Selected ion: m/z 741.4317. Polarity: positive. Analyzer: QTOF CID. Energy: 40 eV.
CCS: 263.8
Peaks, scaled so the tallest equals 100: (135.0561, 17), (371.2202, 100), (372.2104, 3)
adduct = [2M+H]+
formula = C19H26N6O2
smiles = CNc1ncccc1C(=O)N1CCC(C2CC2)C1c1n[nH]c(=O)n1C(C)C
